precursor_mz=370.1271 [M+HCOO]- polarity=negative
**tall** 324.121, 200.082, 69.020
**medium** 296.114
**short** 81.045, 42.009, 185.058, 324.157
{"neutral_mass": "325.1287", "formula": "C15H15N7O2", "rdbe": "12", "smiles": "Cn1ccnc1C(=O)c1ccc(NC(=O)CCn2cnnn2)cc1", "instrument": "Orbitrap ID-X", "collision_energy": "merged NCE 15/20/60"}
